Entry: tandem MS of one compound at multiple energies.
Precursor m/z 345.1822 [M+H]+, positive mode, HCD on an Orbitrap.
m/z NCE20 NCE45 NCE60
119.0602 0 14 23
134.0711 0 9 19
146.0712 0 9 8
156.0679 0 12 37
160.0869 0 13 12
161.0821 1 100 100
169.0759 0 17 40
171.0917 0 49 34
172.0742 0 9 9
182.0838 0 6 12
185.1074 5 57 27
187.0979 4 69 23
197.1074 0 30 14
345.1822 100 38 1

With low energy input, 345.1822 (C20H21N6+) is the prominent product ion; with high energy input, 161.0821 (C8H9N4+) is.
Proposed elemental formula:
C20H20N6
Putative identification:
2-cyclopropyl-1-(1-{5-methylpyrazolo[1,5-a]pyrimidin-7-yl}azetidin-3-yl)-1H-1,3-benzodiazole
Give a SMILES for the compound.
Cc1cc(N2CC(n3c(C4CC4)nc4ccccc43)C2)n2nccc2n1
